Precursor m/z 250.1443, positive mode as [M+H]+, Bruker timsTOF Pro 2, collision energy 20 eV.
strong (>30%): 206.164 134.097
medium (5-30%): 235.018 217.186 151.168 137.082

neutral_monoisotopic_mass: 249.1365. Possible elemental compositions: C7H19N7OS (-0.6 ppm), C14H19NO3 (+2.1 ppm), C12H21F2NS (+3.0 ppm), C8H20N5O2P (+6.3 ppm), C12H16FN5 (-7.8 ppm); 8 CHNOPSFCl formulas within 10 ppm. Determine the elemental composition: C14H19NO3. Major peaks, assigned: 137.082 C8H11NO+; 134.097 C9H12N+. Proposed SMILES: CCC(C)C(=O)NCCc1cccc(C(=O)O)c1.
